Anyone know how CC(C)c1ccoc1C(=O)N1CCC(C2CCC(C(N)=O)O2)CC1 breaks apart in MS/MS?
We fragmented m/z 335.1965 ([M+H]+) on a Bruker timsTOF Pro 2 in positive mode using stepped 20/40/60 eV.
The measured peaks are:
81.070 137
91.054 243
109.029 219
109.065 151
137.060 999
197.129 253
225.124 193
335.197 888
